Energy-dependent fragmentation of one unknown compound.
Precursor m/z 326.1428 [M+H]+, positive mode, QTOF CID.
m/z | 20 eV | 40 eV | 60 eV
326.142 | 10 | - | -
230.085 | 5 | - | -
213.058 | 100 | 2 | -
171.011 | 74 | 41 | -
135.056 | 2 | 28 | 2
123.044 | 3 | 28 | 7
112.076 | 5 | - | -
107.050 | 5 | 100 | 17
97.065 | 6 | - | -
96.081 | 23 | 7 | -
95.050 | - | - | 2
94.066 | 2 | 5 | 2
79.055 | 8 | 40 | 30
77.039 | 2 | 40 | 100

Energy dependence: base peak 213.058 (C10H13O3S+) at low CE -> 77.039 (C6H5+) at high CE.
Question: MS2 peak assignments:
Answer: 213.058 C10H13O3S+; 171.011 C7H7O3S+; 107.050 C7H7O+; 96.081 C6H10N+; 79.055 C6H7+; 77.039 C6H5+
Question: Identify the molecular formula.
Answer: C16H23NO4S
Question: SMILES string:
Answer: C1C2C(CO)C2CN1S(=O)(=O)c1ccc(OC(C)C)c(C)c1
